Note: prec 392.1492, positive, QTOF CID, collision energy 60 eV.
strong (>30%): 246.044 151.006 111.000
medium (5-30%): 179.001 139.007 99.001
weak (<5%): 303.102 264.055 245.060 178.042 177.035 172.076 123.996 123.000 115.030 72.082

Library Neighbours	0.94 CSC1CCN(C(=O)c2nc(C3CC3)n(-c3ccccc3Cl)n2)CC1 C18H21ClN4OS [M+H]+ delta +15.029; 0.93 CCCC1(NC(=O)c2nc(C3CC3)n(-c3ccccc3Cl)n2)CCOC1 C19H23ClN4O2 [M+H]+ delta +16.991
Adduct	[M+H]+
Formula	C18H22ClN5O3
Fragments	303.102 C15H16ClN4O+; 246.044 C12H9ClN3O+; 111.000 C6H4Cl+
Groups	carboxylic acid, amide, tertiary amine, benzene ring, aryl chloride
Smiles	CN(C)CCN(CC(=O)O)C(=O)c1nc(C2CC2)n(-c2ccccc2Cl)n1
Name	2-{1-[1-(2-chlorophenyl)-5-cyclopropyl-1H-1,2,4-triazol-3-yl]-N-[2-(dimethylamino)ethyl]formamido}acetic acid
